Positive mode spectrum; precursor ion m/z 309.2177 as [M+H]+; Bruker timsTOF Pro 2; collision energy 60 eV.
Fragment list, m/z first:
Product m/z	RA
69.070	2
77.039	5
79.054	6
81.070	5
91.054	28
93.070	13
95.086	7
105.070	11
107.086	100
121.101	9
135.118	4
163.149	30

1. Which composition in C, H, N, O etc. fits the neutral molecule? C17H28N2O3
2. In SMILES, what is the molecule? COCC(NC(=O)C12CC3CC(C)(CC(C)(C3)C1)C2)C(N)=O
